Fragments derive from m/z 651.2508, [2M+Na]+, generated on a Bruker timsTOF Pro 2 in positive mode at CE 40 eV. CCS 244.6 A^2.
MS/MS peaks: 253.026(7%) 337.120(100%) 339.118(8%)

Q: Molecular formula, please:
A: C14H22N2O4S
Q: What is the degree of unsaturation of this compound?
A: 5
Q: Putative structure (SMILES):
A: CC1(C)CN(C(=O)c2ccc(CNS(C)(=O)=O)o2)C1(C)C
